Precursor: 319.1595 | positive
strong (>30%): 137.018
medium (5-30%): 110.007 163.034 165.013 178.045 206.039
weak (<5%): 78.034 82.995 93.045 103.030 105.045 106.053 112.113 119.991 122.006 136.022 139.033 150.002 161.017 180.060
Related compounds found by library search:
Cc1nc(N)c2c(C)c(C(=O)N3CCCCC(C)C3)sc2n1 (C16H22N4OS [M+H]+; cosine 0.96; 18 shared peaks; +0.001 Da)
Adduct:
[M+H]+
Formulas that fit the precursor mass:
C8H24ClFN8S (+1.6 ppm), C16H22N4OS (+2.5 ppm), C13H20F2N4O3 (+5.9 ppm); 33 CHNOPSFCl formulas within 10 ppm
Which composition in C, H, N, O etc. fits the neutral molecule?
C16H22N4OS
Propose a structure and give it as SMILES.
Cc1nc(N)c2c(C)c(C(=O)N3CC(C)CC(C)C3)sc2n1
MS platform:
Bruker timsTOF Pro 2
CE:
60 eV
Collision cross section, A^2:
180.6
